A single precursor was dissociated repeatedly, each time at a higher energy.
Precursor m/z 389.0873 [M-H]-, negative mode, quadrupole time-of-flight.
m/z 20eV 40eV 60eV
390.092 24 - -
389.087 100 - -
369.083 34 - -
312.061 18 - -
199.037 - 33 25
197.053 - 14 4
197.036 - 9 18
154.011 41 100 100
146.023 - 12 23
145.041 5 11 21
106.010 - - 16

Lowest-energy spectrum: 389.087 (C18H12F3N4O3-) on top. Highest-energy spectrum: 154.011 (C7H2F2NO-) on top.
FRAGMENTS	369.083 C18H11F2N4O3-; 197.053 C9H7F2N2O-; 154.011 C7H2F2NO-; 146.023 C6H3F3N-; 145.041 C8H5N2O-; 106.010 C6HFN-
FORMULA	C18H13F3N4O3
SMILES	n1[nH]c(=O)c2ccccc2c1C(=O)N(C)CC(=O)Nc1ccc(F)c(F)c1F
